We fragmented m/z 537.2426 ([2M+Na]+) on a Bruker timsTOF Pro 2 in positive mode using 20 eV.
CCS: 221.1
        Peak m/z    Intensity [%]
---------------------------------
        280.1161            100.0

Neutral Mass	257.1263
Formula	C12H19NO5
Fragments	280.1161 C12H19NNaO5+
